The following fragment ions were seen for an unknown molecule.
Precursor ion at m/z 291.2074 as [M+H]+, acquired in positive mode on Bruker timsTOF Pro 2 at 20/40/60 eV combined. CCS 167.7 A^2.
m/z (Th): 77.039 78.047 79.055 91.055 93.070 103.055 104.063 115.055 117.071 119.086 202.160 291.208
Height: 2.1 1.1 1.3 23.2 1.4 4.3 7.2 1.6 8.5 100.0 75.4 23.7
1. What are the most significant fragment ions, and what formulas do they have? 202.160 C14H20N+; 119.086 C9H11+; 117.071 C9H9+; 104.063 C8H8+; 91.055 C7H7+
2. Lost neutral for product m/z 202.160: C3H7NO2
3. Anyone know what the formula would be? C17H26N2O2
4. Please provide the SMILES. CCc1ccc(CN2CCC(N(C)CC(=O)O)CC2)cc1
